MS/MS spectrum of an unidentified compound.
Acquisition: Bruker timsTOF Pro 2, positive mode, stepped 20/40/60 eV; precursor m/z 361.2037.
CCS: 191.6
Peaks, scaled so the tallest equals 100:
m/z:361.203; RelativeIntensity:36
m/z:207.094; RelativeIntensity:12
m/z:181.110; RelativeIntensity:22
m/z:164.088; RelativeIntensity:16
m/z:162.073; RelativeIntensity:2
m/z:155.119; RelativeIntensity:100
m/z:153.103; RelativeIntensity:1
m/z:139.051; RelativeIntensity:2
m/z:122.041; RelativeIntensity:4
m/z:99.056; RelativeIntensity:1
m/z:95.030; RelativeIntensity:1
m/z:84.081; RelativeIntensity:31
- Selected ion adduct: [M+H]+
- What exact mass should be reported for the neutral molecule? 360.1962
- Write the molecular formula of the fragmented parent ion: C19H26FN4O2+
- Formula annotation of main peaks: 207.094 C11H12FN2O+; 164.088 C10H11FN+; 155.119 C8H15N2O+; 122.041 C7H5FN+; 84.081 C5H10N+
- Determine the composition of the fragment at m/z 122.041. C7H5FN+
- Loss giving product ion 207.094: C8H14N2O
- Empirical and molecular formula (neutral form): C19H25FN4O2
- Rings/DBs: 9
- Functional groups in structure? lactam, aniline nitrogen, urea, benzene ring, pyrrolidine, aryl fluoride
- Enter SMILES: O=C(NC1CCN(c2ccc(F)cc2)C1)NC1CCN(C2CCC2)C1=O
